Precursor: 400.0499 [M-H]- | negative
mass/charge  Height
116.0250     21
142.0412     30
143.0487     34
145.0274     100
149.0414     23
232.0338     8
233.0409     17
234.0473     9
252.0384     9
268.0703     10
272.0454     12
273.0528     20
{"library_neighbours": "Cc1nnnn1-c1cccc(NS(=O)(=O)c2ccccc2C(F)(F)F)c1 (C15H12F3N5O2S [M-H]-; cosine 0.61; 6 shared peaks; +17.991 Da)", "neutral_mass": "401.0570", "candidate_formulas": "C15H11F4N5O2S (+0.5 ppm), C11H15Cl2F2N7O3 (-2.4 ppm), C16H20Cl2F3NOS (-5.7 ppm), C14H17FN5O2PS2 (+6.6 ppm), C14H19ClF2NO6P (-8.7 ppm); 210 CHNOPSFCl formulas within 10 ppm", "formula": "C15H11F4N5O2S", "fragments": "145.0274 C7H4F3-; 142.0412 C8H4N3-", "smiles": "Cc1nnnn1-c1ccc(F)c(NS(=O)(=O)c2ccccc2C(F)(F)F)c1", "instrument": "Bruker timsTOF Pro 2", "collision_energy": "60 eV", "ccs": "176.8"}
